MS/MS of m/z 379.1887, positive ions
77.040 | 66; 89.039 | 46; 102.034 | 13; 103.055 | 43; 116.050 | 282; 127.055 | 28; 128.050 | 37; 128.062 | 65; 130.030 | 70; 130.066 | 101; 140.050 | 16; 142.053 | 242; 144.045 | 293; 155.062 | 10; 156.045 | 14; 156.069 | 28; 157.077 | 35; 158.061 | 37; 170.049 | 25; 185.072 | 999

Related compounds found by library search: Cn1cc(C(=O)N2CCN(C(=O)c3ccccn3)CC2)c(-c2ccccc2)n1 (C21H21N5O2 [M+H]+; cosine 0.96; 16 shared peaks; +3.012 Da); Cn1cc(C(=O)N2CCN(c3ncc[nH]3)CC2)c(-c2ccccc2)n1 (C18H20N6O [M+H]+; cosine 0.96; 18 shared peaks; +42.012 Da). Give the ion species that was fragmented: [M+H]+. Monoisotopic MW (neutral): 378.1804. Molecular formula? C20H22N6O2. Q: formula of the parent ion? C20H23N6O2+. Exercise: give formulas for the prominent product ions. 185.072 C11H9N2O+, 157.077 C10H9N2+, 142.053 C9H6N2+, 128.050 C9H6N+, 77.040 C6H5+. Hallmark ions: 77.040 = phenyl. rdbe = 13. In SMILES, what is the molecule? c1c(C(=O)N2CCN(c3nccc(OC)n3)CC2)c(-c2ccccc2)nn1C. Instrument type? Bruker timsTOF Pro 2. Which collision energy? 60 eV. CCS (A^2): 186.0.
